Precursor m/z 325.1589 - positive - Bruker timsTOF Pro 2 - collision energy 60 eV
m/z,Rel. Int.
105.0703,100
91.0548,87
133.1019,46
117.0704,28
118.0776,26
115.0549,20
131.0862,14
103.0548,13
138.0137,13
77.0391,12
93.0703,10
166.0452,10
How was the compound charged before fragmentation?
[M+H]+
What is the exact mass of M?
324.1508
Candidate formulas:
C16H24N2O3S (+2.7 ppm), C19H20F4 (+4.7 ppm), C10H25N6O2PS (+5.8 ppm), C13H22F2N2O5 (+6.0 ppm); 39 CHNOPSFCl formulas within 10 ppm
Neutral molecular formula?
C16H24N2O3S
MS2 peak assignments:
133.1019 C10H13+; 118.0776 C9H10+; 117.0704 C9H9+
Any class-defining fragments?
77.0391 = phenyl
What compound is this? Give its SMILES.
C=CCNC(=O)CCNS(=O)(=O)c1ccc(C(C)(C)C)cc1
